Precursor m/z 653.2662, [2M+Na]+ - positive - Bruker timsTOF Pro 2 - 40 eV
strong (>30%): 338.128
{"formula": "C17H18FN3O2", "rdbe": "10"}
